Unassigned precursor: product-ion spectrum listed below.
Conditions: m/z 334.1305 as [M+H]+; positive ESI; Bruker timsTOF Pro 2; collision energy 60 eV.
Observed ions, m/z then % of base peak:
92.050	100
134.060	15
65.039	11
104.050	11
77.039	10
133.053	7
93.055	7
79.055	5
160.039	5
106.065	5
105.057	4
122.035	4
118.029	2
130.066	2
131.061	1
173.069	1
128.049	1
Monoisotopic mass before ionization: 333.1226
Which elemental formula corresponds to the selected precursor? C18H16N5O2+
Which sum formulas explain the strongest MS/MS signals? 134.060 C8H8NO+; 104.050 C7H6N+; 92.050 C6H6N+
m/z 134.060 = C8H8NO+
Precursor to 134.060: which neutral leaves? C10H8N4O
Molecular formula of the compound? C18H15N5O2
Compute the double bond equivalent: 14
What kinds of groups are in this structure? amide, pyridine, furan, pyrazole
What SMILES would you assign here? Cc1ccc2oc(C(=O)Nc3ccn(Cc4cccnc4)n3)cc2n1
